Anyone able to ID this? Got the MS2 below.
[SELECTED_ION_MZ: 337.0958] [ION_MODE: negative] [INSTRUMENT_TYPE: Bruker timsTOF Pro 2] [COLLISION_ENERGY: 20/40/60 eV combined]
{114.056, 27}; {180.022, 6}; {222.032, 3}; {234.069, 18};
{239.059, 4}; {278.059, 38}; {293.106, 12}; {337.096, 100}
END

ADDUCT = [M-H]-
NEUTRAL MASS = 338.1033
PRECURSOR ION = C16H18ClN2O4-
FRAGMENTS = 278.059 C14H13ClNO3-, 234.069 C13H13ClNO-, 114.056 C5H8NO2-
FORMULA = C16H19ClN2O4
RDBE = 8
GROUPS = carboxylic acid; amide; benzene ring; pyrrolidine; aryl chloride
SMILES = CC(=O)NC(CC(=O)N1CCC(C(=O)O)C1)c1ccc(Cl)cc1
